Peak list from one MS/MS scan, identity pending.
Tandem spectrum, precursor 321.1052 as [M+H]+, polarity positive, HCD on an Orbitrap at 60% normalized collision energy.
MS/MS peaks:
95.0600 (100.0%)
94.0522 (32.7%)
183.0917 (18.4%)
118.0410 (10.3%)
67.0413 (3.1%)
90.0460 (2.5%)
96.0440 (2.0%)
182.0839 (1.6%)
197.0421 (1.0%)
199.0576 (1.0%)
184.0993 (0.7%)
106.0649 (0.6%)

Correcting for [M+H]+, the parent compound comes out at 321.1052 - 1.0073 = 320.0979 Da.
formula_candidates=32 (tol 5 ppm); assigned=C19H16N2OS; error=-1.3 ppm; rdbe=13
Fragment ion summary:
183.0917 C12H11N2+, loss of C7H6OS
118.0410 C8H6O+, loss of C11H11N2S
95.0600 C5H7N2+, loss of C14H10OS
94.0522 C5H6N2+, loss of C14H11OS
All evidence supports C19H16N2OS with the connectivity O=C(Nc1ccncc1)C(Sc1ccccc1)c1ccccc1.
